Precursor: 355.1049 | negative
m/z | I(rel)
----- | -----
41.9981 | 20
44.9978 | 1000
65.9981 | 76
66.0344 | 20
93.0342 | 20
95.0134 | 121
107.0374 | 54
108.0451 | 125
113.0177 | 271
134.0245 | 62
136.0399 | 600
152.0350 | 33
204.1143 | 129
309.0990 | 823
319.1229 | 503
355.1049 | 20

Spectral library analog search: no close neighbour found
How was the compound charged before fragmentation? [M+HCOO]-
Neutral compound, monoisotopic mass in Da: 310.1066
Candidate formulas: C16H14N4O3 (+0.3 ppm), C16H22O2S2 (+1.9 ppm), C9H14N10OS (-1.9 ppm), C13H21ClF2N2S (-4.9 ppm); 24 CHNOPSFCl formulas within 5 ppm
What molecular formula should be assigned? C16H14N4O3
double_bond_equivalents: 12
What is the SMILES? c1cccn2ncc(CNC(=O)Nc3ccc4c(c3)OCO4)c12
Instrument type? Orbitrap ID-X
Which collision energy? stepped or merged NCE 15/20/60
